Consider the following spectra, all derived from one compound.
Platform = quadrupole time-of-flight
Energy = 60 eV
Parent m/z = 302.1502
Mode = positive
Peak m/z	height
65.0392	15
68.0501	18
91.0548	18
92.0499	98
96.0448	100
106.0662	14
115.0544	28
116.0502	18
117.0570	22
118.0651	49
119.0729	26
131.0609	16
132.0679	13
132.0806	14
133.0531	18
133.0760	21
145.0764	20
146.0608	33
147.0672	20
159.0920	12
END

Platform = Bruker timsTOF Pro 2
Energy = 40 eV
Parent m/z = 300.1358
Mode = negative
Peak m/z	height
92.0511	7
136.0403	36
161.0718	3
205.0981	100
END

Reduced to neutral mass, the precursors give 301.1429 from 302.1502 as [M+H]+, 301.1431 from 300.1358 as [M-H]-.
What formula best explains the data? C16H19N3O3
Top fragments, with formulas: from the [M+H]+ precursor, 146.0608 C9H8NO+, 119.0729 C8H9N+, 118.0651 C8H8N+, 96.0448 C5H6NO+, 92.0499 C6H6N+
Top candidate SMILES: N#CCCCC(=O)Nc1cccc(C(=O)N2CCOCC2)c1
